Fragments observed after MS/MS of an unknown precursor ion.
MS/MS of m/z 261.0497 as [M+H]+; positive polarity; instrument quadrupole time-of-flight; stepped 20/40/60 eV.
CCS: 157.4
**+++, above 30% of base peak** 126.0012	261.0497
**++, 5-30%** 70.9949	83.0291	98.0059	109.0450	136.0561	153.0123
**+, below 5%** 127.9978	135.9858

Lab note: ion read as [M+H]+, so M = 261.0497 - 1.0073 = 260.0424 Da.
Formula: C13H9FN2OS, +1.8 ppm, RDBE 10 (one of 39 candidates at 10 ppm).
So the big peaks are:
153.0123 C6H5N2OS+, loss of C7H5F
109.0450 C7H6F+, loss of C6H4N2OS; fluorobenzyl
83.0291 C5H4F+, loss of C8H6N2OS
Taken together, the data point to 4-(4-fluoro-3-methylphenoxy)thieno[3,2-d]pyrimidine (C13H9FN2OS; Cc1cc(Oc2ncnc3ccsc23)ccc1F).
